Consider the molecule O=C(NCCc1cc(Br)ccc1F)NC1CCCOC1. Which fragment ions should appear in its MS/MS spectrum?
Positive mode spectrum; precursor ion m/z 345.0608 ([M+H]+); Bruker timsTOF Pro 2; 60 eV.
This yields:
Peak: 200.9695, Intensity: 4 | Peak: 180.9647, Intensity: 5 | Peak: 122.0535, Intensity: 100 | Peak: 121.0462, Intensity: 14 | Peak: 102.0919, Intensity: 17
Peak: 102.0470, Intensity: 22 | Peak: 101.0394, Intensity: 5 | Peak: 96.0375, Intensity: 14 | Peak: 85.0655, Intensity: 35 | Peak: 84.0817, Intensity: 11
Peak: 67.0547, Intensity: 17 | Peak: 65.0393, Intensity: 3
